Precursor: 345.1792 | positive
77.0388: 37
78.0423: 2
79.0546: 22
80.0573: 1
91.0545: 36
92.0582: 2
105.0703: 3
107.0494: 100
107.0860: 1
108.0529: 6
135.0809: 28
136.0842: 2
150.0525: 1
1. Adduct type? [M+H]+
2. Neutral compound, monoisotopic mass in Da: 344.1712
3. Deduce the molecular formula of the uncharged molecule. C17H23F3N2O2
4. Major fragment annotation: 107.0494 C7H7O+, 91.0545 C7H7+, 77.0388 C6H5+
5. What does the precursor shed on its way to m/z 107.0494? C10H17F3N2O
6. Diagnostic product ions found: 91.0545 = benzyl/tropylium, 77.0388 = phenyl
7. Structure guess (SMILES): CCOc1cccc(CN2CC(NC(C)=O)CCC2C(F)(F)F)c1
8. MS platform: Bruker timsTOF Pro 2
9. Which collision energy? 60 eV
10. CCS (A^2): 174.8
